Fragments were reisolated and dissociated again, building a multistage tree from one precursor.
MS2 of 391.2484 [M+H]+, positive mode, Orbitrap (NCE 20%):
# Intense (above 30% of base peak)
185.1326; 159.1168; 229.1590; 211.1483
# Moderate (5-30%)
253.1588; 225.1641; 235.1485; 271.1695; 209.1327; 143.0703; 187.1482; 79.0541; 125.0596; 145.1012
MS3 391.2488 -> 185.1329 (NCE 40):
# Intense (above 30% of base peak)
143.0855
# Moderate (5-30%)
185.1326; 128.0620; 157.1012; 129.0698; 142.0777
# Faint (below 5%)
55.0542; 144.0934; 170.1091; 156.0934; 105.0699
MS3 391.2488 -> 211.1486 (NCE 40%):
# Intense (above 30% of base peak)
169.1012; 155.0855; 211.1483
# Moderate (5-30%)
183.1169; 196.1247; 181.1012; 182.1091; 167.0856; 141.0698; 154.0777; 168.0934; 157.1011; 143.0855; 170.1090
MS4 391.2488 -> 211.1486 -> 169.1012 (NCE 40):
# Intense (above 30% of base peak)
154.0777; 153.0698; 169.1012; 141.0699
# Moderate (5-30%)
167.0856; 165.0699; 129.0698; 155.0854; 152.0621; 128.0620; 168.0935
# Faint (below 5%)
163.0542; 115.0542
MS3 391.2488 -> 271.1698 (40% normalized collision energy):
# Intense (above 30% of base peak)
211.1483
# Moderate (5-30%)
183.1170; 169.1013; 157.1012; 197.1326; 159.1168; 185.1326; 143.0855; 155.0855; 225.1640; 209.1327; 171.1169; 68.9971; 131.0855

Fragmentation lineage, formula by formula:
C23H35O5+ -(C9H18O5)-> C14H17+
C23H35O5+ -(C7H16O5)-> C16H19+ -(C3H6)-> C13H13+
C23H35O5+ -(C5H12O3)-> C18H23O2+
{"formula": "C23H34O5", "np_class": "Polyketides > Cyclic polyketides > Monacolins and Monacolin derivatives", "smiles": "CCC(C)C(=O)OC1CCC=C2C=CC(C)C(CCC3CC(O)CC(=O)O3)C21", "name": "Mevastatin"}
